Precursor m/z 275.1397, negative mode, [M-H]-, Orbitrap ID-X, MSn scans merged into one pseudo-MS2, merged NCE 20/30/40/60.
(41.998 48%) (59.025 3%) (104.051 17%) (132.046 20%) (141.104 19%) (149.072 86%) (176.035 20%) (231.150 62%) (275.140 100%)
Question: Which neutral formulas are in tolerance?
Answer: C15H20N2O3 (-1.5 ppm), C9H21N6O2P (+2.2 ppm), C10H20F4N2O2 (+3.2 ppm), C15H23ClF2 (+4.9 ppm); 8 CHNOPSFCl formulas within 5 ppm
Question: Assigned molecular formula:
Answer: C15H20N2O3
Question: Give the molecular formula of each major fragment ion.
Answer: 231.150 C14H19N2O-; 176.035 C9H6NO3-; 149.072 C8H9N2O-; 132.046 C8H6NO-; 41.998 CNO-
Question: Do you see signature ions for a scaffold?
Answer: 41.998 = cyanate
Question: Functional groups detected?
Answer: carboxylic acid; urea; benzene ring; pyrrolidine
Question: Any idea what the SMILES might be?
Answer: CC1(C)CCCN1C(=O)NCc1cccc(C(=O)O)c1
